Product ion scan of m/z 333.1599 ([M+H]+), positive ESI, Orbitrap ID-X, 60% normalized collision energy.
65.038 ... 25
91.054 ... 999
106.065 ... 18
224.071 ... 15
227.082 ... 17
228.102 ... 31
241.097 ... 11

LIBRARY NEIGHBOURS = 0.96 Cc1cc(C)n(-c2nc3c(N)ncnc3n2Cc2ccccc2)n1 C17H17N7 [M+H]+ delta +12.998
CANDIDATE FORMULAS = C21H20N2O2 (+0.4 ppm), C14H25F4O2P (-0.6 ppm), C16H23F3N2S (-2.4 ppm), C13H24N4O4S (+2.4 ppm), C15H26Cl2N4 (-2.5 ppm); 24 CHNOPSFCl formulas within 5 ppm
FORMULA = C21H20N2O2
FRAGMENTS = 91.054 C7H7+
DIAGNOSTIC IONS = 91.054 = benzyl/tropylium
SMILES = CC(=NCc1ccccc1)c1c(O)c2cccc3c2n(c1=O)CCC3
